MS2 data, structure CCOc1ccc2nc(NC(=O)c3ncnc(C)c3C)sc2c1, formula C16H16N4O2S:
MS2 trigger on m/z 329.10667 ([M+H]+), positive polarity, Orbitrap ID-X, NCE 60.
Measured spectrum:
M/Z & I(rel) [%] & assignment \\
53.03830 & 11 &  \\
66.03346 & 100 &  \\
80.04904 & 20 &  \\
107.05994 & 43 & C6H7N2+ \\
109.07561 & 15 & C6H9N2+ \\
193.00638 & 6 & C8H5N2O2S+ \\
221.03780 & 6 & C10H9N2O2S+ \\
